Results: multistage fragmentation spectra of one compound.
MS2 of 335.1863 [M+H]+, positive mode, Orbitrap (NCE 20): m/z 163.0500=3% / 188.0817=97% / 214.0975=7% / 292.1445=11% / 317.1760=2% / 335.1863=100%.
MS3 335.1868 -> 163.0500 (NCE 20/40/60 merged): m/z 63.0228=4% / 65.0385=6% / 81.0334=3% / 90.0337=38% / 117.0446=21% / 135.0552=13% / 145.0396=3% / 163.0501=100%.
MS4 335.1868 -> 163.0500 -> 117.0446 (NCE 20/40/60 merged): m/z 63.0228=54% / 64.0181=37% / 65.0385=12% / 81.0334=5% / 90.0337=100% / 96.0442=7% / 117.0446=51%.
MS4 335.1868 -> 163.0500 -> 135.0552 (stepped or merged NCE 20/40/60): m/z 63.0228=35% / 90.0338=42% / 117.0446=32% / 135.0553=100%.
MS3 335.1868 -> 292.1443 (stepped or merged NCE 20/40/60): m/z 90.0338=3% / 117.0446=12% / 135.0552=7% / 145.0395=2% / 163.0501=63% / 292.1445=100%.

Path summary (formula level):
C20H23N4O+ -(C2H5N)-> C18H18N3O+
Write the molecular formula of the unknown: C20H22N4O. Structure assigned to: 1-(2,5-DIMETHYLPHENYL)-4-{IMIDAZO[1,2-A]PYRIDINE-2-CARBONYL}PIPERAZINE. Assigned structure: Cc1ccc(C)c(N2CCN(C(=O)c3cn4ccccc4n3)CC2)c1.
